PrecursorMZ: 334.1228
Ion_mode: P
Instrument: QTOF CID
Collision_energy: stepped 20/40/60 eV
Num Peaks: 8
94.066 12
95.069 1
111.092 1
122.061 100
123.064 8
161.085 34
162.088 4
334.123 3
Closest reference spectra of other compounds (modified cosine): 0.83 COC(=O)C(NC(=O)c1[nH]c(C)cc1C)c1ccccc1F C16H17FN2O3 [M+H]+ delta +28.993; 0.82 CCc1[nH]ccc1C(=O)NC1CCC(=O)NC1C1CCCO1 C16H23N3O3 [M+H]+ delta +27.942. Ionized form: [M+H]+. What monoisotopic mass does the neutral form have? 333.1147. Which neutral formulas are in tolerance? C16H19N3O3S (+2.4 ppm), C11H26Cl2N3O2P (+4.7 ppm), C11H23ClF2N3O2P (-8.8 ppm); 68 CHNOPSFCl formulas within 10 ppm. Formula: C16H19N3O3S. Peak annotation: 161.085 C10H11NO+, 122.061 C7H8NO+, 94.066 C6H8N+. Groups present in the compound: aniline nitrogen, sulfonamide, benzene ring, imidazole, alkyne. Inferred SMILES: C#CCOc1ccc(N(C)S(=O)(=O)c2cn(C(C)C)cn2)cc1.
